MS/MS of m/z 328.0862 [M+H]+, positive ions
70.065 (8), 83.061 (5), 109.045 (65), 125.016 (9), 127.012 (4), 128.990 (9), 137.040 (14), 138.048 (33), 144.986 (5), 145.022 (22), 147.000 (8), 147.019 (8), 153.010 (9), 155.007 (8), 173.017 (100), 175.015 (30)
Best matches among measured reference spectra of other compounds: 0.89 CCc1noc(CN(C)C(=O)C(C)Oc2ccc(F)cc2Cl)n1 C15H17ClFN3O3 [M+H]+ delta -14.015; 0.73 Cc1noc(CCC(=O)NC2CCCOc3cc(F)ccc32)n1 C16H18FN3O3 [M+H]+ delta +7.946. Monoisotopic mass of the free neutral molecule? 327.0786. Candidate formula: C14H15ClFN3O3. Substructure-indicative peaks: 125.016 = chlorobenzyl, 109.045 = fluorobenzyl. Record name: 2-(2-chloro-4-fluorophenoxy)-N-[1-(3-methyl-1,2,4-oxadiazol-5-yl)ethyl]propanamide. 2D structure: Cc1noc(C(C)NC(=O)C(C)Oc2ccc(F)cc2Cl)n1. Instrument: Bruker timsTOF Pro 2. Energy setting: 40 eV. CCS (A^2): 170.8.
